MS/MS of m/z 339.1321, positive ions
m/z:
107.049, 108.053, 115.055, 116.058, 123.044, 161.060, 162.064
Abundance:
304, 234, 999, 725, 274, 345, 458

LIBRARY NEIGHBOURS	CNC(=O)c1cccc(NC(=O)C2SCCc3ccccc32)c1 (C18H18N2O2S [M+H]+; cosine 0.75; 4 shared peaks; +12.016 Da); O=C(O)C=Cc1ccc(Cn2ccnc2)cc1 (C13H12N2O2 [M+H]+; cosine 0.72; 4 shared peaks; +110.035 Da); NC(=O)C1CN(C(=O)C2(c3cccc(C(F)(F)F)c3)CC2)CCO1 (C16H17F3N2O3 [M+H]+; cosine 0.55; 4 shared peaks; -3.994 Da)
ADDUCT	[M+Na]+
FORMULA	C17H20N2O4
FRAGMENTS	161.060 C10H9O2+; 123.044 C7H7O2+; 107.049 C7H7O+
GROUPS	amide; benzene ring; furan
NAME	N-(3-{[2-(2-methylphenoxy)acetyl]amino}propyl)-2-furamide
SMILES	Cc1ccccc1OCC(=O)NCCCNC(=O)c1ccco1
INSTRUMENT	Orbitrap ID-X
COLLISION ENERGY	60% (normalized)
